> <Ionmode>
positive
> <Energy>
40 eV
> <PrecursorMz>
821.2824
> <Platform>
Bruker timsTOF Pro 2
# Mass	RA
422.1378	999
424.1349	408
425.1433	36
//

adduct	[2M+Na]+
formula	C20H22ClN5O2
precursor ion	C40H44Cl2N10NaO4+
groups	amide, aniline nitrogen, benzene ring, pyridine, piperazine, pyrazole, aryl chloride
smiles	Cc1cc(C(=O)N2CCN(c3cc(Cl)ccc3C)CC2)c2c(=O)[nH]n(C)c2n1
